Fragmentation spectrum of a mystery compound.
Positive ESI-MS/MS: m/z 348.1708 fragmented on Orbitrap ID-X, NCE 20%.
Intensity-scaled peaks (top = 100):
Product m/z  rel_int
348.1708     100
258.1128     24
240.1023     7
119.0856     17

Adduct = [M+H]+
Fragments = 240.1023 C15H14NO2+; 119.0856 C9H11+
Formula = C21H21N3O2
Groups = amide, benzene ring, pyridine
Smiles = n1c(C)cccc1NC(=O)c1cccn(Cc2cc(C)ccc2C)c1=O
